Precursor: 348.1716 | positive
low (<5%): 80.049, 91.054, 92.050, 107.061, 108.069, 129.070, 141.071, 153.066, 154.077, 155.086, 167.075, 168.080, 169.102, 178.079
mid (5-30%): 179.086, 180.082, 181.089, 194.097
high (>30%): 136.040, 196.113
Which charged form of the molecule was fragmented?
[M+H]+
Calculate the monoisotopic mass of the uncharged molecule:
347.1634
Formula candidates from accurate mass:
C12H23FN7O2P (+2.4 ppm), C21H21N3O2 (+2.7 ppm), C13H22F5N3O2 (+3.2 ppm), C12H27ClFN3O5 (+5.8 ppm), C18H25N3O2S (-7.0 ppm); 51 CHNOPSFCl formulas within 10 ppm
Determine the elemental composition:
C21H21N3O2
Interpreted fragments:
196.113 C14H14N+, 194.097 C14H12N+, 181.089 C13H11N+, 180.082 C13H10N+, 179.086 C14H11+, 153.066 C7H9N2O2+, 136.040 C7H6NO2+
Inferred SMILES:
Cc1ccc(CC(NC(=O)c2c[nH]c(C)cc2=O)c2cccnc2)cc1
MS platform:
Bruker timsTOF Pro 2
Which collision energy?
40 eV
Collision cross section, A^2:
190.3
